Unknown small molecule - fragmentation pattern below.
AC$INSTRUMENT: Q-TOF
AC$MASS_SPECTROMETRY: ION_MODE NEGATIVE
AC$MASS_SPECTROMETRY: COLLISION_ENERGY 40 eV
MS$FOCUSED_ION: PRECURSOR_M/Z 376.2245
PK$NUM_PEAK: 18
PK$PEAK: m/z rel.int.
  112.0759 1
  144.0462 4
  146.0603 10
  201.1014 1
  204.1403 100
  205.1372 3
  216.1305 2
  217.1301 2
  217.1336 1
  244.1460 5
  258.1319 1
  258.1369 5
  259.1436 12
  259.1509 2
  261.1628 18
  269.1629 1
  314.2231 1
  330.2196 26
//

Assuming [M-H]-, subtracting the adduct gives 376.2245 + 1.0073 = 377.2318 Da for the neutral.
Formula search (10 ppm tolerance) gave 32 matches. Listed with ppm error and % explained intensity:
C20H31N3O4 +0.8 ppm, 98%
C14H32N7O3P +3.6 ppm, 93%
C18H28FN7O -5.7 ppm, 100%
C16H27N9O2 +8.0 ppm, 98%
Both C20H31N3O4 and C18H28FN7O account for the product ions equally. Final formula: C20H31N3O4 (+0.8 ppm, RDBE 7).
Main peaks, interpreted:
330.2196 C19H28N3O2-, loss of formic acid (or H2O + CO) (CH2O2)
261.1628 C15H21N2O2-, loss of C5H9NO2
259.1436 C15H19N2O2-, loss of C5H11NO2
258.1369 C15H18N2O2-, loss of C5H12NO2
244.1460 C14H18N3O-, loss of C6H12O3
204.1403 C13H18NO-, loss of C7H12N2O3
146.0603 C9H8NO-, loss of C11H22N2O3
Bond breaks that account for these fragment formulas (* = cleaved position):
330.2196 *CN(CCN(C)C)C(=O)c1ccc(CN2CC(C)OC(C)C2)cc1
204.1403 *c1ccc(CN2CC(C)OC(C)C2)cc1
What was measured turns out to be CC1CN(Cc2ccc(C(=O)N(CCN(C)C)CC(=O)O)cc2)CC(C)O1, i.e. C20H31N3O4.
